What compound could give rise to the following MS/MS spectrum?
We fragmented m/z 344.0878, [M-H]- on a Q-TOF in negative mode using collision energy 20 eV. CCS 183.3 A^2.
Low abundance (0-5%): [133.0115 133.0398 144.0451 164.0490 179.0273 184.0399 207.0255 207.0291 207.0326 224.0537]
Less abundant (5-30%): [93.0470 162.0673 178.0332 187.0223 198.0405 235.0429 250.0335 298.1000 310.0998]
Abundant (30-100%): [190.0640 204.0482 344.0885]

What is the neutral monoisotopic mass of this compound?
345.0947
Precursor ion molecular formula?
C17H15FN3O2S-
Peak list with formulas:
310.0998 C17H13FN3O2-, 204.0482 C11H10NOS-, 187.0223 C11H7OS-, 178.0332 C9H8NOS-, 162.0673 C8H8N3O-
Interpret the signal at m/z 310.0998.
C17H13FN3O2-
Neutral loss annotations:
H2S (hydrogen sulfide) to 310.0998
Which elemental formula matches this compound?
C17H16FN3O2S
Note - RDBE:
11
Substructures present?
amide, lactam, thioether, benzene ring, pyridine, aryl fluoride
Compound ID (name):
6-[(2-fluorophenyl)methyl]-5-oxo-N-(pyridin-2-yl)thiomorpholine-3-carboxamide
Top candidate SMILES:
O=C(Nc1ccccn1)C1CSC(Cc2ccccc2F)C(=O)N1
